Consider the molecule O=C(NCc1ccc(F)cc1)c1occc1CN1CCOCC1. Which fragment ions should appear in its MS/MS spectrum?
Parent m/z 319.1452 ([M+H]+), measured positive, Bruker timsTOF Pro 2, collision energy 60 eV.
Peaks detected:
No.;m/z;intensidade
1;109.045;100
2;83.029;11
3;146.053;6
4;147.060;6
5;127.055;6
6;175.056;5
